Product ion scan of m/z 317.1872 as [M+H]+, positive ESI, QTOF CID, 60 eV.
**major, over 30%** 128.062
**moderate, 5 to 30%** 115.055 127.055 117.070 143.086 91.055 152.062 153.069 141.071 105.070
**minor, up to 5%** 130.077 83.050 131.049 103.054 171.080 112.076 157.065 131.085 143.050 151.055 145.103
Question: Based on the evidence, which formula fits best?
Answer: C18H24N2O3
Question: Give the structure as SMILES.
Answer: C1CN(C(=O)N2CCC(C)C2)CCC1c1ccccc1C(=O)O
Question: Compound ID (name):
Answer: 2-[1-(3-methylpyrrolidine-1-carbonyl)piperidin-4-yl]benzoic acid
